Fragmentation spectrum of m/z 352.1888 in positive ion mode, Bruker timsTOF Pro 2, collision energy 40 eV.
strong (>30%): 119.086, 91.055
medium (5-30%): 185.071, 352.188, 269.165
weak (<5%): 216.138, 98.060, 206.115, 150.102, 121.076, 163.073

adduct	[M+H]+
neutral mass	351.1808
candidate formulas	C18H21N7O (+2.2 ppm), C16H31FNO2PS (+5.1 ppm), C20H30ClNS (+7.9 ppm); 40 CHNOPSFCl formulas within 10 ppm
formula	C18H21N7O
fragments	216.138 C14H18NO+, 119.086 C9H11+, 98.060 C5H8NO+
smiles	CC(C)(C(=O)N1CCN(c2ccc3nnnn3n2)CC1)c1ccccc1
name	2-methyl-2-phenyl-1-(4-{[1,2,3,4]tetrazolo[1,5-b]pyridazin-6-yl}piperazin-1-yl)propan-1-one
